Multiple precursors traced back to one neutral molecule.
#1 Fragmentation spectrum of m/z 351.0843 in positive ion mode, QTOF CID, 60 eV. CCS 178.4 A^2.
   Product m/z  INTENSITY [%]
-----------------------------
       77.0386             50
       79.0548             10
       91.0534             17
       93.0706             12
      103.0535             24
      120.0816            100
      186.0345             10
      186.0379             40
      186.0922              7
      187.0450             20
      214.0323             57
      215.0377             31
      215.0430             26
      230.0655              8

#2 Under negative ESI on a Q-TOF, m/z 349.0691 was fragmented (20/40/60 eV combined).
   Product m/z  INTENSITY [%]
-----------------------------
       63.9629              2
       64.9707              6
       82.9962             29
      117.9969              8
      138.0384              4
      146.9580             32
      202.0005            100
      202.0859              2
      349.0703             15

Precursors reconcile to 350.0770 from 351.0843 as [M+H]+; 350.0764 from 349.0691 as [M-H]-.
Top-ranked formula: C16H18N2O3S2
Fragment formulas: from the [M+H]+ precursor, 214.0323 C12H8NOS+, 186.0379 C11H8NS+, 120.0816 C8H10N+, 103.0535 C8H7+, 77.0386 C6H5+
Structure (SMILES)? Cc1cccc(NC(=O)c2sccc2S(=O)(=O)NC2CC2)c1C
Compound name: 3-(cyclopropylsulfamoyl)-N-(2,3-dimethylphenyl)thiophene-2-carboxamide
